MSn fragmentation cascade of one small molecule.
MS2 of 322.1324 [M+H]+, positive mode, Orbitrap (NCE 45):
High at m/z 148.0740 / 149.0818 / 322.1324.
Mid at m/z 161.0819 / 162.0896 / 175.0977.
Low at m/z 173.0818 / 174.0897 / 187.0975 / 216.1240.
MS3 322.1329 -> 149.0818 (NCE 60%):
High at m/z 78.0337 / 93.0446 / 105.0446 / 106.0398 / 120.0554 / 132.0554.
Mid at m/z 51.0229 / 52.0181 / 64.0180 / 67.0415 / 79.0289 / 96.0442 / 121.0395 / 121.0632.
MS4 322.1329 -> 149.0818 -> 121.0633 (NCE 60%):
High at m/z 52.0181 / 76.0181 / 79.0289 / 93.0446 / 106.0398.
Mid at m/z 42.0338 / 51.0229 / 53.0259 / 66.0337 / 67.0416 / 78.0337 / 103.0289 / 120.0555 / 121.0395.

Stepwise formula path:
C14H20N5O2S+ -(C7H11NO2S)-> C7H9N4+ -(CH2N)-> C6H7N3+
FORMULA: C14H19N5O2S
SMILES: Cn1ccc2c(N3CCN(S(=O)(=O)C4CC4)CC3)ncnc21
